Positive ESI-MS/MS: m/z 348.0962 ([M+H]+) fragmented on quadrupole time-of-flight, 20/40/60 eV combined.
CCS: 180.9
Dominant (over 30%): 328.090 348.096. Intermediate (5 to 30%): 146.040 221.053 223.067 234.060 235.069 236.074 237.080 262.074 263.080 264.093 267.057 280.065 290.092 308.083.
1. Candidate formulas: C13H22N3O2PS2 (-0.5 ppm), C10H21NO10S (+0.9 ppm), C13H14N7O3P (-1.9 ppm), C17H12F3N3O2 (+2.2 ppm); 89 CHNOPSFCl formulas within 10 ppm
2. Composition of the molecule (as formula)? C17H12F3N3O2
3. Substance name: 2-{2-[3-(difluoromethyl)-1-methyl-1H-pyrazol-4-yl]ethenyl}-7-fluoroquinoline-4-carboxylic acid
4. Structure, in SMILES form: Cn1cc(C=Cc2cc(C(=O)O)c3ccc(F)cc3n2)c(C(F)F)n1
